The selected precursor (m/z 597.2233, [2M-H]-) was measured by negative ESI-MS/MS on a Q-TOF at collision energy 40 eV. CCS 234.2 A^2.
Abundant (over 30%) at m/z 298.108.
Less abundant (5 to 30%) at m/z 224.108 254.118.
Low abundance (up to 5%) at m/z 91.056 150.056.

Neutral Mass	299.1158
Formula	C17H17NO4
Smiles	COc1ccc(C(=O)NCCc2cccc(C(=O)O)c2)cc1
